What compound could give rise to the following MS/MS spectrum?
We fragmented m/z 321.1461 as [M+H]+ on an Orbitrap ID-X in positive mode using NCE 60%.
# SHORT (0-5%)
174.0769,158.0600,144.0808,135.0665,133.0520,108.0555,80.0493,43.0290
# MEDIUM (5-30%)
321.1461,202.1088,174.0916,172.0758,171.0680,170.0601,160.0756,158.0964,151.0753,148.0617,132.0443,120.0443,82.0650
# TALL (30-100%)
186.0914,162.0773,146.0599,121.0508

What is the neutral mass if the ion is [M+H]+? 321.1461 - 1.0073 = 320.1388 Da.
Considering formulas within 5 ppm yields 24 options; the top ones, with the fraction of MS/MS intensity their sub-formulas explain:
C9H18ClFN10 -0.1 ppm, 59%
C17H16N6O +0.8 ppm, 99%
C14H17FN6O2 -2.7 ppm, 100%
C15H21N4O2P -4.3 ppm, 81%
C16H21ClN4O -4.9 ppm, 81%
Coverage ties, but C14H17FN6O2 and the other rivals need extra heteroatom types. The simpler C17H16N6O is right (+0.8 ppm; RDBE 13).
Product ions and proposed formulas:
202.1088 C10H12N5+, loss of C7H5NO
186.0914 C12H12NO+, loss of C5H5N5
172.0758 C11H10NO+, loss of C6H7N5
162.0773 C7H8N5+, loss of C10H9NO
160.0756 C10H10NO+, loss of C7H7N5
148.0617 C6H6N5+, loss of C11H11NO
146.0599 C9H8NO+, loss of C8H9N5
121.0508 C5H5N4+, loss of C12H12N2O
82.0650 C5H8N+, loss of C12H9N5O
Portions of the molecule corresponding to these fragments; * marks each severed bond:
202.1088 *C1CCCN(c2ccc3nncn3n2)C1
186.0914 *CCCC(C*)c1nc2ccccc2o1
121.0508 *c1ccc2nncn2n1
82.0650 *C1CCCN(*)C1
The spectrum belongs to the C17H16N6O compound C1(c2nc3ccccc3o2)CCCN(c2ccc3nncn3n2)C1.
